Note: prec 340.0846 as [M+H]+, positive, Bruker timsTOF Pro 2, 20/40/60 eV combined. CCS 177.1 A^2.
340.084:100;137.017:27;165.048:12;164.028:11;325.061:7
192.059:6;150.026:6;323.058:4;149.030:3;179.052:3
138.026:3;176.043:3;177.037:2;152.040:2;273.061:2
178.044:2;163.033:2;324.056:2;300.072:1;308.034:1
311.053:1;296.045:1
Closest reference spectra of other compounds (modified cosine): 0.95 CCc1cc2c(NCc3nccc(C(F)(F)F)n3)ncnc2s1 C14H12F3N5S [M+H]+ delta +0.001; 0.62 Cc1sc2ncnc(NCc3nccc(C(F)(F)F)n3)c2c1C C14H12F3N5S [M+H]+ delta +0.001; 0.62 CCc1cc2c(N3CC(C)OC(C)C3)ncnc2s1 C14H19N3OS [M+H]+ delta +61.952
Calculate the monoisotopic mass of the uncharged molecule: 339.0766
Formula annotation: C14H12F3N5S
Fragmentation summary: 165.048 C8H9N2S+, 164.028 C7H6N3S+, 137.017 C6H5N2S+
What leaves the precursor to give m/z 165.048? C6H4F3N3
Which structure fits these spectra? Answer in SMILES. CCc1cc2c(NCc3ncc(C(F)(F)F)cn3)ncnc2s1
